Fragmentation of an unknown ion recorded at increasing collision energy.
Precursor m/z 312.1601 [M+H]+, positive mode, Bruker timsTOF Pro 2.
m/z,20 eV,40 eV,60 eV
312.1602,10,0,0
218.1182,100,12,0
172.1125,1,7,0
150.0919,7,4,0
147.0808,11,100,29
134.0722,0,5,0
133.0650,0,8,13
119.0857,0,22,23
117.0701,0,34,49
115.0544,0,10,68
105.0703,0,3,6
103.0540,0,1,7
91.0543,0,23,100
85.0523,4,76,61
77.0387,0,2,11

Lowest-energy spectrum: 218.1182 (C13H16NO2+) on top. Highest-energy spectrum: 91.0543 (C7H7+) on top.
FORMULA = C19H21NO3
SMILES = O=C(COc1ccc2c(c1)CCC2)NCCOc1ccccc1
